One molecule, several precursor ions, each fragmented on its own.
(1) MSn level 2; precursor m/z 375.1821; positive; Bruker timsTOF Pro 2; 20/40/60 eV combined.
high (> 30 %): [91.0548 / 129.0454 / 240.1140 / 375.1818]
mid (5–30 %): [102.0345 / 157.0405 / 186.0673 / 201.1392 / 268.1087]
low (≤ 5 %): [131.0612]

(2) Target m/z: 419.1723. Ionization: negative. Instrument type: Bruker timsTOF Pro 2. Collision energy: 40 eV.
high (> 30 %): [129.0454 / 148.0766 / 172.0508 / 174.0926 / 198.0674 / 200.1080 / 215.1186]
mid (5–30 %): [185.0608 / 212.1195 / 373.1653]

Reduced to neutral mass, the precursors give 374.1748 from 375.1821 as [M+H]+, 374.1741 from 419.1723 as [M+HCOO]-.
1. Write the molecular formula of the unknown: C22H22N4O2
2. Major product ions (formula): from the [M+HCOO]- precursor, 215.1186 C13H15N2O-; 198.0674 C11H8N3O-; 172.0508 C9H6N3O-; 148.0766 C9H10NO-; 129.0454 C8H5N2-
3. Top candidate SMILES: O=C(NCc1ccccc1)C1CCN(C(=O)c2cnc3ccccc3n2)CC1
